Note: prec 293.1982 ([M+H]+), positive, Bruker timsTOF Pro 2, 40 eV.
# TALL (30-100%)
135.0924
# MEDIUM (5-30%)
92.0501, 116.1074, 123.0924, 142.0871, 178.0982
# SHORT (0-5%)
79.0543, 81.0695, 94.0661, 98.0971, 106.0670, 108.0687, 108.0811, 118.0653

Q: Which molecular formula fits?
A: C15H24N4O2
Q: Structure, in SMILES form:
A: CN(C)c1ncccc1CNC(=O)N1CCC(CO)CC1
